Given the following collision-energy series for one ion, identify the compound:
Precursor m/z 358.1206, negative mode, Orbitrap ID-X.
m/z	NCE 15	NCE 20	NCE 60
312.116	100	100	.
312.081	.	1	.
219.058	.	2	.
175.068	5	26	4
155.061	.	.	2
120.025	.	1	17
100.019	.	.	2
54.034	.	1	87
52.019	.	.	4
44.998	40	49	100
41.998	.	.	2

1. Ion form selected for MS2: [M+HCOO]-
2. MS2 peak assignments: 312.116 C17H15FN3O2-, 175.068 C10H8FN2-, 54.034 C3H4N-
3. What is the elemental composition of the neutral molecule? C17H16FN3O2
4. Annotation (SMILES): Cn1nc(-c2ccc(F)cc2)cc1C(=O)NCCc1ccoc1
